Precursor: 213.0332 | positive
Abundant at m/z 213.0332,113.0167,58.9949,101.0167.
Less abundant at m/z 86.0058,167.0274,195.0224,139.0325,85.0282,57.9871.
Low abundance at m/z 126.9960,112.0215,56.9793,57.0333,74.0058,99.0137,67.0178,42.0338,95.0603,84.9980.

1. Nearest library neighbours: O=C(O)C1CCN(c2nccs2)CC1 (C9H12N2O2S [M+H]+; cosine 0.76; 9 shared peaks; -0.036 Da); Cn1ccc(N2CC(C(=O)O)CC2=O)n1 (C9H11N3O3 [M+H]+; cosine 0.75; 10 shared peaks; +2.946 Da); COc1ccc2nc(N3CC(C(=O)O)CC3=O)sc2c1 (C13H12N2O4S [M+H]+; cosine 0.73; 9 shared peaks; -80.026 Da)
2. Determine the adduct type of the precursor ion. [M+H]+
3. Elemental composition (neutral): C8H8N2O3S
4. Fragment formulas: 195.0224 C8H7N2O2S+; 167.0274 C7H7N2OS+; 113.0167 C4H5N2S+; 101.0167 C3H5N2S+; 86.0058 C3H4NS+
5. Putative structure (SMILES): O=C(O)C1CC(=O)N(c2nccs2)C1
6. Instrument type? Orbitrap ID-X, MSn scans merged into one pseudo-MS2
7. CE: merged NCE 20/40/45/60
